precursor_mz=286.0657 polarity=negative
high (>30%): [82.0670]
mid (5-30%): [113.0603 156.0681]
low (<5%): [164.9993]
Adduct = [M-H]-
Neutral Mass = 287.0724
Formula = C13H15ClFNO3
Groups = carboxylic acid, amide, benzene ring, aryl fluoride, aryl chloride
Smiles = CC(C)CC(NC(=O)c1c(F)cccc1Cl)C(=O)O
Instrument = Bruker timsTOF Pro 2
Collision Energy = 40 eV
Ccs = 166.7
